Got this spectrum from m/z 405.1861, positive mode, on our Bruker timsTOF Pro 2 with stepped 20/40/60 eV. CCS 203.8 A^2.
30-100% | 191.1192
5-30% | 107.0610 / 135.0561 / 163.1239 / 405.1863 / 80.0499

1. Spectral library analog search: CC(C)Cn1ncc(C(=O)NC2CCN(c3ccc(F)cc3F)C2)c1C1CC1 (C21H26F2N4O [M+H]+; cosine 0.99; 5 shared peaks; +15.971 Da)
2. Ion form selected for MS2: [M+H]+
3. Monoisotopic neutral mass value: 404.1779
4. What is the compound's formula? C21H26ClFN4O
5. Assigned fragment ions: 135.0561 C7H7N2O+; 80.0499 C5H6N+
6. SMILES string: CC(C)Cn1ncc(C(=O)NC2CCN(c3ccc(Cl)c(F)c3)C2)c1C1CC1
